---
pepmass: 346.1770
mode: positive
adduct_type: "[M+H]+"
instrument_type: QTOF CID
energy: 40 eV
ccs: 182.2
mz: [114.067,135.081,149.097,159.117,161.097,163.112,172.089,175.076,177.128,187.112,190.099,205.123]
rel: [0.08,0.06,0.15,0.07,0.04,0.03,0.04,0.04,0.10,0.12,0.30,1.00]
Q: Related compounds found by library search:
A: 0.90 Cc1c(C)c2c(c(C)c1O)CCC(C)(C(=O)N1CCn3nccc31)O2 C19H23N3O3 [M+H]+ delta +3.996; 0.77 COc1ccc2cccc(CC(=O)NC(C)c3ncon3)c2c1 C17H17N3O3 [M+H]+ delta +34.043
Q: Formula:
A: C18H23N3O4
Q: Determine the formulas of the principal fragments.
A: 205.123 C13H17O2+, 187.112 C13H15O+, 177.128 C12H17O+, 161.097 C11H13O+, 159.117 C12H15+, 149.097 C10H13O+, 135.081 C9H11O+, 114.067 C4H8N3O+
Q: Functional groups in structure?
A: amide, phenol, methoxy, benzene ring, pyrazole
Q: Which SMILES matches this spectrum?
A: COc1cn[nH]c1NC(=O)C1(C)CCc2c(C)c(O)c(C)c(C)c2O1
